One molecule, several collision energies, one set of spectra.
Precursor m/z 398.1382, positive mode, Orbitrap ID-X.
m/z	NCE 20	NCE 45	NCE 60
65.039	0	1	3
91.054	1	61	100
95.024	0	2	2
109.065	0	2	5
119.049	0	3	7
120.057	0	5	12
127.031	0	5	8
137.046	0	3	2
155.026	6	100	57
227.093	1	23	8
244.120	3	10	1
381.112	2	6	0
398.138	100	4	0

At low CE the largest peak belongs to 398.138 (C20H21ClN5O2+); by high CE, 91.054 (C7H7+) is largest.
Question: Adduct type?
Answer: [M+H]+
Question: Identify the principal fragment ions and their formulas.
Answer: 244.120 C12H14N5O+, 227.093 C12H11N4O+, 155.026 C8H8ClO+, 91.054 C7H7+
Question: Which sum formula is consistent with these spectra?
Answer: C20H20ClN5O2
Question: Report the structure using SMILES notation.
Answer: NC(=O)c1cnc(NCCc2ccc(O)c(Cl)c2)nc1NCc1ccccc1
